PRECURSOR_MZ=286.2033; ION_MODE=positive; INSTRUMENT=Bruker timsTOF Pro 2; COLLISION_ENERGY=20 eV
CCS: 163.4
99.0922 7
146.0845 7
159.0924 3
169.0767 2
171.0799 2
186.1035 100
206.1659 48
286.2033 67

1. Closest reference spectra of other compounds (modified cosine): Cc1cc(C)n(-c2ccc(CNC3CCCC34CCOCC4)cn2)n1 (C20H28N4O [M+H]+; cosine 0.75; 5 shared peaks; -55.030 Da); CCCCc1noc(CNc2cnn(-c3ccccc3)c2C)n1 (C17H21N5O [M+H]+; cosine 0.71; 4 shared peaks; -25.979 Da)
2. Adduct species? [M+H]+
3. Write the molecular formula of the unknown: C16H23N5
4. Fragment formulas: 206.1659 C12H20N3+, 186.1035 C11H12N3+, 99.0922 C5H11N2+
5. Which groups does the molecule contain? tertiary amine, aniline nitrogen, benzene ring, piperazine, pyrazole
6. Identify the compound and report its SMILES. CN1CCN(Cc2cccc(NCc3cc[nH]n3)c2)CC1
7. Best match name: 3-[(4-methylpiperazin-1-yl)methyl]-N-[(1H-pyrazol-3-yl)methyl]aniline
